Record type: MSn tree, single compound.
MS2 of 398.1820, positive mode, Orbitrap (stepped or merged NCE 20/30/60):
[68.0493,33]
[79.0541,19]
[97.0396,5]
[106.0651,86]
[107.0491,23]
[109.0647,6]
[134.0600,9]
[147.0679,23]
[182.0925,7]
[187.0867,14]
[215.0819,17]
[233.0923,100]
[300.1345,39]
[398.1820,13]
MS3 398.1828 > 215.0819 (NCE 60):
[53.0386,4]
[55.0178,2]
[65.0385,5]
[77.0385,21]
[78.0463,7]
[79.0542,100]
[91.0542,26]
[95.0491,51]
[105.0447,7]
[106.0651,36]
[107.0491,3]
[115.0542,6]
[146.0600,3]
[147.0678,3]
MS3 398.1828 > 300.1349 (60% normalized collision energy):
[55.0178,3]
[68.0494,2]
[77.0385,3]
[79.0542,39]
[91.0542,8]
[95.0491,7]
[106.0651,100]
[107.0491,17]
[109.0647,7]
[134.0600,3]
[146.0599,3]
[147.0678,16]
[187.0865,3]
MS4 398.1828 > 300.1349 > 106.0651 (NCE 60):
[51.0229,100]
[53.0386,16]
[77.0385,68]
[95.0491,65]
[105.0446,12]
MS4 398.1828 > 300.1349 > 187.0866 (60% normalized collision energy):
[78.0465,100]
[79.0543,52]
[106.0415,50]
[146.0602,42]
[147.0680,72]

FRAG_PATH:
C20H24N5O4+ -(C8H13N3O2)-> C12H11N2O2+
C20H24N5O4+ -(C4H6N2O)-> C16H18N3O3+ -(C9H10N2O3)-> C7H8N+
C20H24N5O4+ -(C4H6N2O)-> C16H18N3O3+ -(C5H7NO2)-> C11H11N2O+
1. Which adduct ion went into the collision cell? [M+H]+
2. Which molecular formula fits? C20H23N5O4
3. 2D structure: CCc1nnc(C2CC(O)CN2C(=O)C2=NN(c3cccc(C)c3)C(=O)CC2)o1
